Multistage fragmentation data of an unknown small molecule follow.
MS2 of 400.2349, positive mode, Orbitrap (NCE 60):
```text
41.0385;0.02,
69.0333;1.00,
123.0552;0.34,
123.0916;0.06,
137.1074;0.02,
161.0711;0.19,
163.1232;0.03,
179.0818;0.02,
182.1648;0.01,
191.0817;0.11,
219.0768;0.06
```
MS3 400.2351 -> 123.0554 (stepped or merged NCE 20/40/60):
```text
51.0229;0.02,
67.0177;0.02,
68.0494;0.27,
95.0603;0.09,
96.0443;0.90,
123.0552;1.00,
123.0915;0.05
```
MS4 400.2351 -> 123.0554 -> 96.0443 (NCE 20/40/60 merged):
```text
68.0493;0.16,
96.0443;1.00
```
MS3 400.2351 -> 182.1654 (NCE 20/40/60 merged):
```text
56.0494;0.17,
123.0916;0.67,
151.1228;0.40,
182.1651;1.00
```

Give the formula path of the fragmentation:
C21H30N5O3+ -(C15H23N3O2)-> C6H7N2O+ -(CHN)-> C5H6NO+
C21H30N5O3+ -(C11H10N2O3)-> C10H20N3+
Ion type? [M+H]+. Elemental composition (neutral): C21H29N5O3. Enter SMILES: Cc1nn(C)c(C)c1CCCN(C)C(=O)COc1ccc(NC(=O)C2CC2)cn1. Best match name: N-[6-({METHYL[3-(1,3,5-TRIMETHYL-1H-PYRAZOL-4-YL)PROPYL]CARBAMOYL}METHOXY)PYRIDIN-3-YL]CYCLOPROPANECARBOXAMIDE.
